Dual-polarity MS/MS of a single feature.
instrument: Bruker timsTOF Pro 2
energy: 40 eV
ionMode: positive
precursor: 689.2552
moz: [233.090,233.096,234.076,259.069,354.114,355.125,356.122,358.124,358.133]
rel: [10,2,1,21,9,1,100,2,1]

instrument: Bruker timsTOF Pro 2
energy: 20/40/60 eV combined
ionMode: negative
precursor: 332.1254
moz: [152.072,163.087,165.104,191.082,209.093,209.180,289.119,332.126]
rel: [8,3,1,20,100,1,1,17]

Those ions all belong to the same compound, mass 333.1330 from 689.2552 as [2M+Na]+, 333.1327 from 332.1254 as [M-H]-.
Question: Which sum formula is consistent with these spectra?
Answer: C16H19N3O5
Question: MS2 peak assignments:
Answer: from the [2M+Na]+ precursor, 356.122 C16H19N3NaO5+; 259.069 C11H12N2NaO4+; 233.090 C10H14N2NaO3+
Question: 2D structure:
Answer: O=C(CN1C(=O)C2CCCCC2C1=O)NC(=O)NCc1ccco1
